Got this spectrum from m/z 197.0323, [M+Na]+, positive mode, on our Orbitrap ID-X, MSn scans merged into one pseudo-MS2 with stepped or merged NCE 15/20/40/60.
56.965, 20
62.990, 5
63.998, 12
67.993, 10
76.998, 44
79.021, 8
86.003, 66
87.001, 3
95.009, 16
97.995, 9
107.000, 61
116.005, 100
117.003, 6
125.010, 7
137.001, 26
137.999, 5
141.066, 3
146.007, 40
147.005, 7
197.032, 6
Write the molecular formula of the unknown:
C9H6N2O2
Which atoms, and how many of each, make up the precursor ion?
C9H6N2NaO2+
What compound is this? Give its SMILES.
O=C(O)c1ccc2cccnc2n1
Known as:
1,8-Naphthyridine-2-carboxylic acid
